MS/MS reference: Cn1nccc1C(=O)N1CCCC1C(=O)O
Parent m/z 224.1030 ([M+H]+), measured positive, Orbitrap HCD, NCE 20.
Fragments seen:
S [over 30%]: 224.1029 [C10H14N3O3+]
M [5 to 30%]: 70.0650 [C4H8N+] / 109.0396 [C5H5N2O+] / 178.0976 [C9H12N3O+]
W [up to 5%]: 83.0602 [C4H7N2+] / 114.0549 [C5H8NO2+] / 180.1132 [C9H14N3O+]
